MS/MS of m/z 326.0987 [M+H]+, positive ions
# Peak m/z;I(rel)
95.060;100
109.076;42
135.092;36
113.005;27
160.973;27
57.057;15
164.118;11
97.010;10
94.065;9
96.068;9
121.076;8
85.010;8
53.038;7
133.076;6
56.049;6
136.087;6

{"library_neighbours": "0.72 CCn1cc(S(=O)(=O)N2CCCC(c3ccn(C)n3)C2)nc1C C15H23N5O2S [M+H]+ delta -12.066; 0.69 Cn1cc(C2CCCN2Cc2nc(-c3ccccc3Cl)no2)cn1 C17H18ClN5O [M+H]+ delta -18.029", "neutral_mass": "325.0919", "candidate_formulas": "C10H15F3N5O2P (-0.4 ppm), C14H19N3O2S2 (-1.4 ppm), C8H18F3N3O5S (-1.5 ppm), C14H14ClF2N5 (+2.6 ppm); 32 CHNOPSFCl formulas within 5 ppm", "formula": "C14H19N3O2S2", "smiles": "Cc1ccc(S(=O)(=O)N2CCCC(c3ccn(C)n3)C2)s1", "instrument": "Orbitrap ID-X", "collision_energy": "NCE 60%"}
